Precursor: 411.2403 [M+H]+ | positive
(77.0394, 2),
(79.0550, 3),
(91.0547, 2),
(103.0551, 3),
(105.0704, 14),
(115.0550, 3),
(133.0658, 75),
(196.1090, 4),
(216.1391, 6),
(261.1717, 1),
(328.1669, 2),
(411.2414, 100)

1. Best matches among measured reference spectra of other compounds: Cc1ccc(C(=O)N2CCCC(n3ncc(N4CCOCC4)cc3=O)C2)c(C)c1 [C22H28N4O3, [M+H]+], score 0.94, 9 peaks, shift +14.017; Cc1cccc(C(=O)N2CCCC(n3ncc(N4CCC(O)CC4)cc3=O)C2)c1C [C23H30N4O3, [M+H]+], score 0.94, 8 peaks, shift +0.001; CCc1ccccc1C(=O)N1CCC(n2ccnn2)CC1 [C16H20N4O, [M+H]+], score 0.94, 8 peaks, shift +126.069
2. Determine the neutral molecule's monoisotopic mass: 410.2318
3. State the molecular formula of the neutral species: C23H30N4O3
4. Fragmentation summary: 216.1391 C14H18NO+; 196.1090 C9H14N3O2+; 133.0658 C9H9O+; 115.0550 C9H7+; 105.0704 C8H9+
5. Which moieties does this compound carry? amide; alcohol; benzene ring; piperidine
6. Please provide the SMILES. CCc1ccccc1C(=O)N1CCCC(n2ncc(N3CCC(O)CC3)cc2=O)C1
7. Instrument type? Bruker timsTOF Pro 2
8. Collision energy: 20/40/60 eV combined
9. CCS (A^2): 204.3
